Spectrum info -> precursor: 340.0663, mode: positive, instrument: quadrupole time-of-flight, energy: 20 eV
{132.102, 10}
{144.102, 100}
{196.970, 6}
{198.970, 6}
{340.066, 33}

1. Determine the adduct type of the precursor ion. [M+H]+
2. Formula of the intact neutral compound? C14H18BrN3O2
3. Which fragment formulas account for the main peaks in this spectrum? 196.970 C7H6BrN2+, 144.102 C7H14NO2+, 132.102 C6H14NO2+
4. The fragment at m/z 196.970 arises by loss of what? C7H13NO2
5. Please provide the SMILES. C1C(OC)CC(CO)N1Cc1nc2cc(Br)ccc2[nH]1
